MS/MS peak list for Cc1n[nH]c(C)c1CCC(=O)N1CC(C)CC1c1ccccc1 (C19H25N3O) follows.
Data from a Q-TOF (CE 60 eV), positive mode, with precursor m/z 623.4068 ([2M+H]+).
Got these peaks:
312.2069   1.00
109.0771   0.73 C6H9N2+
162.1283   0.67 C11H16N+
145.1020   0.58 C11H13+
151.0873   0.54 C8H11N2O+
117.0714   0.04 C9H9+
91.0567   0.02 C7H7+
97.0775   0.02 C5H9N2+
168.1119   0.02
Ion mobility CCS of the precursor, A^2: 247.8
